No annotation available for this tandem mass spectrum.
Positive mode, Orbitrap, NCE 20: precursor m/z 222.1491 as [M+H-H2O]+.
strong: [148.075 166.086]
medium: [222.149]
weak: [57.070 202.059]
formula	C13H21NO3
smiles	CC(C)(C)NCC(O)c1ccc(O)c(CO)c1
name	Salbutamol
